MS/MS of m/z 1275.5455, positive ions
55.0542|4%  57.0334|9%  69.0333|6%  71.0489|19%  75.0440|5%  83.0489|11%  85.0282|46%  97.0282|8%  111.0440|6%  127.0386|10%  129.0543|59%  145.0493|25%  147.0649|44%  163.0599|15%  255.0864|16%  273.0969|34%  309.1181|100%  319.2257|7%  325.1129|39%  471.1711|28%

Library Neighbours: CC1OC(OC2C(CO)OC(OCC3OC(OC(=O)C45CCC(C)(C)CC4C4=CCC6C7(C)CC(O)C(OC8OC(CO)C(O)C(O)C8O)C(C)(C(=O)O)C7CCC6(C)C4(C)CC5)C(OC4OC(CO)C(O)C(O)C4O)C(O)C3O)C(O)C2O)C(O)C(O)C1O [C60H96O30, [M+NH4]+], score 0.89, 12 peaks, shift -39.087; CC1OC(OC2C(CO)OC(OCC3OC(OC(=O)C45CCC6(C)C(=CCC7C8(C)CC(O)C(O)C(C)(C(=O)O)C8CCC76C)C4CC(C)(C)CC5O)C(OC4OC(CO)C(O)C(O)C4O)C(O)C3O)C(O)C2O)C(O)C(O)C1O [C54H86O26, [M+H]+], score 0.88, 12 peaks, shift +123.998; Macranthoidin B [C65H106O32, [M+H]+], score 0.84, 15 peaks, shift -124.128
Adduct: [M+H]+
Formula: C56H90O32
Smiles: C=C1CC23CCC4C(C)(C(=O)OC5OC(CO)C(O)C(OC6OC(CO)C(O)C(O)C6O)C5OC5OC(C)C(O)C(O)C5O)CCCC4(C)C2CCC1(OC1OC(CO)C(O)C(OC2OC(CO)C(O)C(O)C2O)C1OC1OC(CO)C(O)C(O)C1O)C3
Name: Rebaudioside n
Instrument: Orbitrap ID-X, MSn scans merged into one pseudo-MS2
Collision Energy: merged NCE 15/20/40/60
